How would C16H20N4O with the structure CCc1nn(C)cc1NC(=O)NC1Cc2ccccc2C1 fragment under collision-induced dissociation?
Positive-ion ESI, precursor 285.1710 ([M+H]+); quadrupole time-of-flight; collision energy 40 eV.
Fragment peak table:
W <5%:
137.0585 [C6H7N3O+] 69.0447 [C3H5N2+] 82.0649 135.0557 [C7H7N2O+] 81.0447 [C4H5N2+] 83.0605 [C4H7N2+] 96.0560 [C4H6N3+]
M 5-30%:
124.0508 [C5H6N3O+] 117.0703 [C9H9+] 109.0762 [C6H9N2+] 95.0603 [C5H7N2+] 115.0545 [C9H7+]
S >30%:
152.0825 [C7H10N3O+]
